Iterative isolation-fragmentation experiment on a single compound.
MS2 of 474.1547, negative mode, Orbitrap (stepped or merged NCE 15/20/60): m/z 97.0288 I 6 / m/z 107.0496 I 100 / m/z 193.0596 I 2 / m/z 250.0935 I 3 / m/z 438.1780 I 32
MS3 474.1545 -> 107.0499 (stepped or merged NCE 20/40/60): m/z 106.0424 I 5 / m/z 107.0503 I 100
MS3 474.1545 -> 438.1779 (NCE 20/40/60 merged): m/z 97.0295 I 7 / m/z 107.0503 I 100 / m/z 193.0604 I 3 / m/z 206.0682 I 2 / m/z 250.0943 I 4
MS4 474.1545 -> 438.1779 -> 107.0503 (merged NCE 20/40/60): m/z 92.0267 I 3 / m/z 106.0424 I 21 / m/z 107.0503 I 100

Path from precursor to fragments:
C22H25ClN5O5- -(C15H18ClN5O4)-> C7H7O-
C22H25ClN5O5- -(ClH)-> C22H24N5O5- -(C15H17N5O4)-> C7H7O-
1. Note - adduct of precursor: [M+Cl]-
2. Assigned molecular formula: C22H25N5O5
3. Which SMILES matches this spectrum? Cc1ccccc1OCC(O)Cn1c(NCc2ccco2)nc2c1c(=O)n(C)c(=O)n2C
